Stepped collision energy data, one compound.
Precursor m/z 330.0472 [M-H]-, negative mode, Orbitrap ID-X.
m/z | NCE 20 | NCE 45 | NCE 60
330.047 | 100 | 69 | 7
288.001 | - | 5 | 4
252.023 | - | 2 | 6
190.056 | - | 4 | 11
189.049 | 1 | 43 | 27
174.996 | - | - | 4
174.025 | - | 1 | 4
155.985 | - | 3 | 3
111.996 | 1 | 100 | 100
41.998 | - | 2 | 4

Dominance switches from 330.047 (C16H13ClN3OS-) to 111.996 (C5H3ClN-) across the collision energy range.
Best-fit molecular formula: C16H14ClN3OS
Compound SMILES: CC1CCc2c(sc(NC(=O)c3cccnc3Cl)c2C#N)C1
State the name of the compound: 2-chloro-N-(3-cyano-6-methyl-4,5,6,7-tetrahydro-1-benzothiophen-2-yl)pyridine-3-carboxamide
